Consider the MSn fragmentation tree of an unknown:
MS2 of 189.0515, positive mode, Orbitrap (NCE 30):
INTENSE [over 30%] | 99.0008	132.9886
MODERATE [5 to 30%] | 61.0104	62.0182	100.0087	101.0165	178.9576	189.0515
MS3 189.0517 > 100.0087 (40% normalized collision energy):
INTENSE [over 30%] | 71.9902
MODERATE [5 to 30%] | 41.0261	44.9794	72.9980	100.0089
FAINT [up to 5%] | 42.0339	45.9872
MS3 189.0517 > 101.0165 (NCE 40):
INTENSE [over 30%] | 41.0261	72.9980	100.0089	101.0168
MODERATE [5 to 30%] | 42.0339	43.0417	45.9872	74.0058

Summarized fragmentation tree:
C7H13N2S2+ -(C4H9S)-> C3H4N2S+
C7H13N2S2+ -(C4H8S)-> C3H5N2S+
Adduct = [M+H]+
Formula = C7H12N2S2
Class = Azoles / Imidazoles
Smiles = CCC(C)SSc1ncc[nH]1
